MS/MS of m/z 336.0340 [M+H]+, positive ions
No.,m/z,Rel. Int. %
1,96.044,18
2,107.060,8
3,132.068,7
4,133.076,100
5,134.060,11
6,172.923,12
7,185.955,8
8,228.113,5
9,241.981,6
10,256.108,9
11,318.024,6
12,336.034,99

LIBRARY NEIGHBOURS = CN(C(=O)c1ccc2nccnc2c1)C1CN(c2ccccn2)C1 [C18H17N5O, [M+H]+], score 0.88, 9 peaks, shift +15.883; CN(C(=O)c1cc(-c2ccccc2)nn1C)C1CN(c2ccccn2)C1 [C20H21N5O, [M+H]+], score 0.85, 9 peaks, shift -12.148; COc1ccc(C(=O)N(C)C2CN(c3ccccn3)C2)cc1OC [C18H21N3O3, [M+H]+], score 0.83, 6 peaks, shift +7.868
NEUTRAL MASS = 335.0269
FORMULA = C14H14BrN3O2
SMILES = CN(C(=O)c1ccc(Br)o1)C1CN(c2ccccn2)C1
INSTRUMENT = Orbitrap ID-X
COLLISION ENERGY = merged NCE 20/30/60
